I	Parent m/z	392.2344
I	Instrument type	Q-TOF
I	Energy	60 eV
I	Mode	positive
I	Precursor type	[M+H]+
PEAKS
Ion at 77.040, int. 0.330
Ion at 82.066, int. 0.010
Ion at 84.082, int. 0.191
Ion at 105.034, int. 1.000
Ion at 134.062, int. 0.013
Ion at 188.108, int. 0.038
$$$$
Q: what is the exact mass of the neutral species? 391.2260
What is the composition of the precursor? C24H30N3O2+
Product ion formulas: 188.108 C12H14NO+; 105.034 C7H5O+; 84.082 C5H10N+; 77.040 C6H5+
What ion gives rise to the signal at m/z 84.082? C5H10N+
Top-ranked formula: C24H29N3O2
Key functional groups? amide, aniline nitrogen, benzene ring, piperidine
Structure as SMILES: O=C(c1ccccc1)N1CCC(C(=O)N2CCCC(Nc3ccccc3)C2)CC1
Compound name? 1-(1-benzoylpiperidine-4-carbonyl)-N-phenylpiperidin-3-amine
